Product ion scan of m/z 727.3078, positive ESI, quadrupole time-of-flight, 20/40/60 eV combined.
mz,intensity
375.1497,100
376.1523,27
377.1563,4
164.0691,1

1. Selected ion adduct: [2M+Na]+
2. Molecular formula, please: C18H22F2N2O3
3. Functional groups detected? amide, alcohol, benzene ring, piperidine, aryl fluoride
4. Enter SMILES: C1(CNC(=O)C2(O)CCCN(C(C)=O)C2)(c2ccc(F)cc2F)CC1
5. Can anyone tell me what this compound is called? 1-acetyl-N-{[1-(2,4-difluorophenyl)cyclopropyl]methyl}-3-hydroxypiperidine-3-carboxamide
